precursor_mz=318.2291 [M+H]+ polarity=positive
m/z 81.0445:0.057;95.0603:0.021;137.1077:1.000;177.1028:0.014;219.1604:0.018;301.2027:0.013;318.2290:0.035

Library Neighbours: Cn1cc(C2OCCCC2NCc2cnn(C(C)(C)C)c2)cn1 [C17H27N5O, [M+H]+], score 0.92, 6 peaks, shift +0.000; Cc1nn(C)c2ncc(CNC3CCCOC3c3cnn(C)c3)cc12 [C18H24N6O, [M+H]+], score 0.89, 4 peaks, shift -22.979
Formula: C17H27N5O
Smiles: c1nn(CC(C)C)cc1CNC1CCCOC1c1cnn(C)c1
Name: (2R,3S)-2-(1-methyl-1H-pyrazol-4-yl)-N-{[1-(2-methylpropyl)-1H-pyrazol-4-yl]methyl}oxan-3-amine
Instrument: Bruker timsTOF Pro 2
Collision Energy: 20 eV
Ccs: 183.3
